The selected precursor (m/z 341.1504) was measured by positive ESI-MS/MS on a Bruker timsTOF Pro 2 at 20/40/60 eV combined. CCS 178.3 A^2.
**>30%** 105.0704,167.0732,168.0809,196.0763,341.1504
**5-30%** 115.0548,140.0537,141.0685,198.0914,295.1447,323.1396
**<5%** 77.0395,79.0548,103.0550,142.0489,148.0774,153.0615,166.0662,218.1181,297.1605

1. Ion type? [M+H]+
2. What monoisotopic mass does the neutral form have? 340.1423
3. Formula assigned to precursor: C19H21N2O4+
4. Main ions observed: 323.1396 C19H19N2O3+; 168.0809 C12H10N+; 167.0732 C12H9N+; 141.0685 C11H9+; 105.0704 C8H9+
5. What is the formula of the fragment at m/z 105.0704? C8H9+
6. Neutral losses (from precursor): H2O (water) to 323.1396
7. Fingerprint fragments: 77.0395 = phenyl
8. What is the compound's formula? C19H20N2O4
9. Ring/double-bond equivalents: 11
10. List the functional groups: carboxylic acid, amide, benzene ring, pyridine
11. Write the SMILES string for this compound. N(CCc1ccccc1)(C(=O)c1ccc(C(=O)O)nc1)C1CCOC1
